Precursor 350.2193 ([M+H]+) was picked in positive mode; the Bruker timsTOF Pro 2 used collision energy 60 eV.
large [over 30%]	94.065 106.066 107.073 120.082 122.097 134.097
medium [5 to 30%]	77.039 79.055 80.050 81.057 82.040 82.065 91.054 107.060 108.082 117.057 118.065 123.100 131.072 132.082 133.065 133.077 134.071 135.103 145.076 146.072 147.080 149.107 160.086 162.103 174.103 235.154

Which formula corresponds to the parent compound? C17H27N5O3. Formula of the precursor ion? C17H28N5O3+. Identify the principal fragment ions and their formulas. 134.097 C9H12N+; 122.097 C8H12N+; 120.082 C8H10N+; 106.066 C7H8N+; 94.065 C6H8N+. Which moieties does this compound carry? amide; methoxy; tertiary amine; morpholine; pyrrolidine. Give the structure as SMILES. COCc1n[nH]c(C2CN(CC(=O)N3CCOCC3)CC2C2CC2)n1.
